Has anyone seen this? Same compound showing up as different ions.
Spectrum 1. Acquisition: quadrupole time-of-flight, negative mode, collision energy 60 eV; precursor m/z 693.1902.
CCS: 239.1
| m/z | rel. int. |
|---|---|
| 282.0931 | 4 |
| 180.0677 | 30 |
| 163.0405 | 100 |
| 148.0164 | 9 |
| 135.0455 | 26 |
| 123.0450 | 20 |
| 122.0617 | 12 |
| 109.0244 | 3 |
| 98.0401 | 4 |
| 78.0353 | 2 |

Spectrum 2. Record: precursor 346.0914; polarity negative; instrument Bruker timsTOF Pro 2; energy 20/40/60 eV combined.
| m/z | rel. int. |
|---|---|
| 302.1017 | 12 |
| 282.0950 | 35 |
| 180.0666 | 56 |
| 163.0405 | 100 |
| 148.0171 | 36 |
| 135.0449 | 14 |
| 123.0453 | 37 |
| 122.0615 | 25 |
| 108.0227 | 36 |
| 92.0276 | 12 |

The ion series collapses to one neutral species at 347.0987 from 693.1902 as [2M-H]-; 347.0987 from 346.0914 as [M-H]-.
Question: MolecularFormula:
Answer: C15H16F3NO5
Question: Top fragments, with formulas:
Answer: from the [2M-H]- precursor, 163.0405 C9H7O3-, 148.0164 C8H4O3-, 135.0455 C8H7O2-, 123.0450 C7H7O2-
Question: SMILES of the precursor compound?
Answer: COc1cccc(OCC(=O)N2CCC(C(=O)O)(C(F)(F)F)C2)c1
